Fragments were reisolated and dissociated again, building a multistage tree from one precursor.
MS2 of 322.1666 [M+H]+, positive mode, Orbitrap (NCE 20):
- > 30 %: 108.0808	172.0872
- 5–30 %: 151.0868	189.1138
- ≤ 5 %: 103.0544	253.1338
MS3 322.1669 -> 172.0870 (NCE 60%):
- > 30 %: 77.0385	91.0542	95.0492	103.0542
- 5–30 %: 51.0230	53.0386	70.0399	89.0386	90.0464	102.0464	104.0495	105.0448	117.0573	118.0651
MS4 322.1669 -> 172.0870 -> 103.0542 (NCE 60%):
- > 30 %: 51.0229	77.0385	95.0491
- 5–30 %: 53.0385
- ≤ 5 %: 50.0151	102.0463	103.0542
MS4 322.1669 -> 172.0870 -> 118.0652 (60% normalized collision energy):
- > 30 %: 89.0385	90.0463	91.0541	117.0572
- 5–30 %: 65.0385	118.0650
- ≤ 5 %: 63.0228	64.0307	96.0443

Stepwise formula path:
C18H20N5O+ -(C8H10N2O)-> C10H10N3+ -(C2H3N3)-> C8H7+
C18H20N5O+ -(C8H10N2O)-> C10H10N3+ -(C2H2N2)-> C8H8N+
Formula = C18H19N5O
Smiles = c1ccc(C)cc1NC(=O)NC(Cn1nccn1)c1ccccc1
